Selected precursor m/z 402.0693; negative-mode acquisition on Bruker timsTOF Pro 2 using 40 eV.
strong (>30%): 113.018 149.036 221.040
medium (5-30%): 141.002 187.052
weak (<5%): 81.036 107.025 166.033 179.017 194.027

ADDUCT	[M-H]-
FORMULA	C19H18ClN3O3S
SMILES	Cc1occc1C(=O)Nc1nc(CC(=O)NC(C)c2ccc(Cl)cc2)cs1
NAME	N-[4-({[1-(4-chlorophenyl)ethyl]carbamoyl}methyl)-1,3-thiazol-2-yl]-2-methylfuran-3-carboxamide
